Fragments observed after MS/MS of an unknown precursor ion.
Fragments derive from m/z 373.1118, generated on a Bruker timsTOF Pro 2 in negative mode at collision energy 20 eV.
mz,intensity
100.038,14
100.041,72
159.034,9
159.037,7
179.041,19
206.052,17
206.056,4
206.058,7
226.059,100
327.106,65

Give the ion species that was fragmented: [M+HCOO]-. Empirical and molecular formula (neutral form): C14H15F3N4O2. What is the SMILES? CC(CO)NC(=O)Nc1cnn(-c2ccccc2)c1C(F)(F)F.
